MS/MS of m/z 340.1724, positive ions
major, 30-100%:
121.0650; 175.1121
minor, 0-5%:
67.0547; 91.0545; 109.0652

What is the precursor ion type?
[M+H]+
Which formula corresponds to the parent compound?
C18H23F2NO3
Deduce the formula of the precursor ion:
C18H24F2NO3+
Assign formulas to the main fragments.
175.1121 C12H15O+, 121.0650 C8H9O+, 91.0545 C7H7+
double_bond_equivalents:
7
List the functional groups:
amide, methoxy, benzene ring, pyrrolidine
Assigned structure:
COc1cccc(C2(C(=O)N3CCC(OC(F)F)C3)CCCC2)c1
Instrument:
Bruker timsTOF Pro 2
CE:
40 eV
CCS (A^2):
175.3
